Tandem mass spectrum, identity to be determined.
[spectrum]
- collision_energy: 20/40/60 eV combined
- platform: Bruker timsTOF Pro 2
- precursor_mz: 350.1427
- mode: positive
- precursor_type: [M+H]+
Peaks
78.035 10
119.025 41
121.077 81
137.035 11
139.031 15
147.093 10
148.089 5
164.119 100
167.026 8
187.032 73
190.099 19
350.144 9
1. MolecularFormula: C16H17F2N5O2
2. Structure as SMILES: O=C(Nc1ccc(OC(F)F)nc1)N1CCN(c2ccccn2)CC1
